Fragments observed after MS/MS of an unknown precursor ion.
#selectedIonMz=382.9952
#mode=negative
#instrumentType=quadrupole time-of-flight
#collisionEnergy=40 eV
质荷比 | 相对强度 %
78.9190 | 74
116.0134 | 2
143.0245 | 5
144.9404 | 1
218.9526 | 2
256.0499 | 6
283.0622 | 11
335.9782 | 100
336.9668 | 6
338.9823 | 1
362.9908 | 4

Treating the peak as [M-H]- leaves a neutral of 382.9952 + 1.0073 = 384.0025 Da.
The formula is C17H10BrFN4O (+0.7 ppm, RDBE 14).
Breaking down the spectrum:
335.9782 C16H7BrN3O-, loss of CH2FN
283.0622 C17H7N4O-, loss of BrFH2
256.0499 C16H6N3O-, loss of CH3BrFN
143.0245 C8H3N2O-, loss of C9H6BrFN2
78.9190 Br-, loss of C17H9FN4O; bromide
Substructures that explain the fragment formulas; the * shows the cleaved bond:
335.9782 *c1ccc(NC(=O)c2cccc(-n3cc(Br)cn3)c2)c(*)c1
283.0622 *c1cnn(-c2cccc(C(=O)Nc3ccc(C#N)cc3*)c2)c1
143.0245 *C(=O)Nc1ccc(C#N)cc1*
The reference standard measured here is 3-(4-bromo-1H-pyrazol-1-yl)-N-(4-cyano-2-fluorophenyl)benzamide, C17H10BrFN4O, N#Cc1ccc(NC(=O)c2cccc(-n3cc(Br)cn3)c2)c(F)c1.
